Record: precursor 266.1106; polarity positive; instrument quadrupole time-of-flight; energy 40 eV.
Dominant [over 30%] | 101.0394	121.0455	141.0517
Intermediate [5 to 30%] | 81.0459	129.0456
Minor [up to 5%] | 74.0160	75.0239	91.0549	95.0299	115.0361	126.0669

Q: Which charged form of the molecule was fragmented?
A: [M+H]+
Q: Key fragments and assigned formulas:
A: 141.0517 C8H7F2+
Q: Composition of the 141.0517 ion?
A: C8H7F2+
Q: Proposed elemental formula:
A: C13H13F2N3O
Q: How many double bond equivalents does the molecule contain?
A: 8
Q: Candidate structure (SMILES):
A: CC(NC(=O)Cn1cccn1)c1ccc(F)cc1F
Q: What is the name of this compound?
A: N-[1-(2,4-difluorophenyl)ethyl]-2-(1H-pyrazol-1-yl)acetamide
